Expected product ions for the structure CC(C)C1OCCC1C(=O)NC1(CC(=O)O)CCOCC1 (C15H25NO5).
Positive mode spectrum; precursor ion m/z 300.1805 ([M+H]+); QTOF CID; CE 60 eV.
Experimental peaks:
77.0394[100.0][C6H5+] 79.0548[77.0][C6H7+]
95.0861[74.7][C7H11+] 71.0496[67.3][C4H7O+]
69.0344[59.5][C4H5O+] 83.0499[42.4][C5H7O+]
67.0548[41.2][C5H7+] 100.0767[29.4][C5H10NO+]
84.0816[23.6][C5H10N+] 69.0708[22.8][C5H9+]
95.0498[15.0][C6H7O+] 97.0658[12.6][C6H9O+]
